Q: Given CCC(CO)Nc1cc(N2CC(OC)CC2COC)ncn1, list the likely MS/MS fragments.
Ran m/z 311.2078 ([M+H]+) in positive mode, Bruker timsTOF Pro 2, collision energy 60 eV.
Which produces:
[81.045 24]  [108.056 44]  [109.064 23]  [123.068 60]  [131.061 35]  [135.067 100]  [148.088 36]  [149.085 23]  [161.083 25]  [175.099 38]  [180.114 29]  [207.125 58]
Ion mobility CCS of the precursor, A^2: 177.5
